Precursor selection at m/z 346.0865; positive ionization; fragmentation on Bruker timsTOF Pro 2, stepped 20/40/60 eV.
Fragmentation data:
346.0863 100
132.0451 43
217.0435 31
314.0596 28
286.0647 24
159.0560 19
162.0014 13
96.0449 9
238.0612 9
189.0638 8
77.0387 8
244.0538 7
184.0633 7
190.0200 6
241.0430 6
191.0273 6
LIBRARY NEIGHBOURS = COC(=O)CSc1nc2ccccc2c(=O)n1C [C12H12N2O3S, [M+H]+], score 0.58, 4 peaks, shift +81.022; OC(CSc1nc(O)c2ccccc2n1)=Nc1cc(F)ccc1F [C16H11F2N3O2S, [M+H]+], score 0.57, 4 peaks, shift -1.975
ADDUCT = [M+H]+
FORMULA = C16H15N3O4S
NEUTRAL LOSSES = CH4O (methanol) to 314.0596
SMILES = COC(=O)Cn1c(SCc2cc(C)on2)nc2ccccc2c1=O
NAME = methyl 2-(2-{[(5-methyl-1,2-oxazol-3-yl)methyl]sulfanyl}-4-oxo-3,4-dihydroquinazolin-3-yl)acetate
